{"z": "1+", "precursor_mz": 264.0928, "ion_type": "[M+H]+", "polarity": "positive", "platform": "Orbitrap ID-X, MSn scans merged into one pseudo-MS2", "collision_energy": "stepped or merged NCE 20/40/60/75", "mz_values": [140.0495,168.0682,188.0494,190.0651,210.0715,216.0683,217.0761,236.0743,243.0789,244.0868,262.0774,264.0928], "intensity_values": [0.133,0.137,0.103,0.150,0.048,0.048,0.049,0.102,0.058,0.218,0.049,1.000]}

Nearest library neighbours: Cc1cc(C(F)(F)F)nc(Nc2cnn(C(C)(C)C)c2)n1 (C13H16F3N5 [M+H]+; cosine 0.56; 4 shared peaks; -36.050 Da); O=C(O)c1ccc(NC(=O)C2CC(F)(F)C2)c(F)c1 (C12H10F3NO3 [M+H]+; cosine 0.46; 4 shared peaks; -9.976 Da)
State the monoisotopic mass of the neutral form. 263.0859
Formulas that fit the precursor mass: C16H10FN3 (-1.3 ppm), C10H18ClN3OS (-1.5 ppm), C7H16ClF2N3O3 (+2.7 ppm), C6H16F2N3O4P (+3.3 ppm); 8 CHNOPSFCl formulas within 5 ppm
Molecular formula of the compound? C16H10FN3
What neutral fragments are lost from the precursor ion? FH (hydrogen fluoride) to 244.0868
Structure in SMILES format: Fc1ccc(-c2ccc3c(c2)[nH]c2ccncc23)cn1
